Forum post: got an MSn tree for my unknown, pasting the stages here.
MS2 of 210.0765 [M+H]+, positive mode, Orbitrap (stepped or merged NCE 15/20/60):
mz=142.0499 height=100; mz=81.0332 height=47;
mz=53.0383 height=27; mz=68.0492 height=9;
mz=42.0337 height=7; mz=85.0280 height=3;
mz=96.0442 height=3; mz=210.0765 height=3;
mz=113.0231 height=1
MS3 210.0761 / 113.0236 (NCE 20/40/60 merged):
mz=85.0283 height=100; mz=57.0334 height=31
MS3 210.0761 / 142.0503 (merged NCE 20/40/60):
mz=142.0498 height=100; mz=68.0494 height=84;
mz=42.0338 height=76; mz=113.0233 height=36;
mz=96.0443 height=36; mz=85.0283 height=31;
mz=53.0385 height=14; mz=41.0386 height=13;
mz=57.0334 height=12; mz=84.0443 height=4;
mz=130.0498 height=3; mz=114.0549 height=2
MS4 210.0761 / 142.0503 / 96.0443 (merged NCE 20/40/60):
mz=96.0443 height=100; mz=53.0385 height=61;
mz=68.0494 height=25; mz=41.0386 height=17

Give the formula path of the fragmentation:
C10H12NO4+, minus C5H7NO gives C5H5O3+
C10H12NO4+, minus C4H4O gives C6H8NO3+, minus CH2O2 gives C5H6NO+
Provide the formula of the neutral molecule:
C10H11NO4
Translate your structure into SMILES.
O=C(O)C1CC(=O)N(Cc2ccco2)C1
